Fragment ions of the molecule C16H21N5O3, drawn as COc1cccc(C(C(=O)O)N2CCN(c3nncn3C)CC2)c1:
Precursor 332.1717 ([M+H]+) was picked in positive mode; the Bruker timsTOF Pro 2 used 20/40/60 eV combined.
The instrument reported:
77.040 : 3.0 (C6H5+)
94.042 : 5.6
99.068 : 7.6 (C3H7N4+)
109.066 : 14.4 (C7H9O+)
111.068 : 9.1 (C4H7N4+)
121.066 : 2.5 (C8H9O+)
125.083 : 20.4 (C5H9N4+)
137.060 : 2.7 (C8H9O2+)
145.066 : 5.9 (C10H9O+)
151.099 : 2.7 (C7H11N4+)
165.056 : 5.4 (C9H9O3+)
168.125 : 66.2 (C7H14N5+)
188.108 : 4.1 (C12H14NO+)
286.167 : 27.0 (C15H20N5O+)
332.172 : 100.0 (C16H22N5O3+)
